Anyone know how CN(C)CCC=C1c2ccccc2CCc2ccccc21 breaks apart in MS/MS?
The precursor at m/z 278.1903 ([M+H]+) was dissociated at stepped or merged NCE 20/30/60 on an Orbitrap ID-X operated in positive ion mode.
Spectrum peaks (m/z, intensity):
over 30%: m/z 91.0541 [C7H7+],105.0697 [C8H9+],233.1323 [C18H17+],278.1901 [C20H24N+]
5 to 30%: m/z 84.0806 [C5H10N+],115.0540 [C9H7+],117.0697 [C9H9+],155.0854 [C12H11+],178.0777 [C14H10+],191.0854 [C15H11+],203.0855 [C16H11+],218.1089 [C17H14+]
